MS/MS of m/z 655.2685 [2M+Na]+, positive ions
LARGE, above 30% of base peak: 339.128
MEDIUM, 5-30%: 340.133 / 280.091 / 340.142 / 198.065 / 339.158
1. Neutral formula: C15H19F3N2O2
2. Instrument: Bruker timsTOF Pro 2
3. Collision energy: 60 eV
4. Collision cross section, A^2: 234.8
